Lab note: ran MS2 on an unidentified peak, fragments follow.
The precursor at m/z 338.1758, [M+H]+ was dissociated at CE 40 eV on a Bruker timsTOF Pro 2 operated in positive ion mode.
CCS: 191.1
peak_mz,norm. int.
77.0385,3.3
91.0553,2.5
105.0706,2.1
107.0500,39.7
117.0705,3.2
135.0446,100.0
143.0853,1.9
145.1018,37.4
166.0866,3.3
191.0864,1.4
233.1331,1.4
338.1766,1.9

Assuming [M+H]+, subtracting the adduct gives 338.1758 - 1.0073 = 337.1685 Da for the neutral.
There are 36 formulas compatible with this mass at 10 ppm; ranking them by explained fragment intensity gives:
C21H23NO3 +2.2 ppm, 100%
C14H20FN7O2 +6.7 ppm, 100%
C14H23N7OS +0.1 ppm, 99%
C18H24FNO4 -1.2 ppm, 99%
C16H24ClN5O +4.7 ppm, 99%
Equal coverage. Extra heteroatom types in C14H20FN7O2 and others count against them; C21H23NO3 stands (+2.2 ppm, RDBE 11).
Assign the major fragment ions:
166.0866 C9H12NO2+, loss of C12H12O
145.1018 C11H13+, loss of C10H11NO3
135.0446 C8H7O2+, loss of C13H17NO
117.0705 C9H9+, loss of C12H15NO3
107.0500 C7H7O+, loss of C14H17NO2
77.0385 C6H5+, loss of C15H19NO3; phenyl
Substructures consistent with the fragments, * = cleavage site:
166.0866 *N(C)Cc1ccc(C(=O)O)cc1
145.1018 *Cc1ccc2c(c1)CCCC2
135.0446 *Cc1ccc(C(=O)O)cc1
107.0500 *C(=O)c1ccc(*)cc1
Result: 4-{[N-methyl-2-(5,6,7,8-tetrahydronaphthalen-2-yl)acetamido]methyl}benzoic acid | C21H23NO3 | c1(C(=O)O)ccc(CN(C)C(=O)Cc2ccc3c(c2)CCCC3)cc1
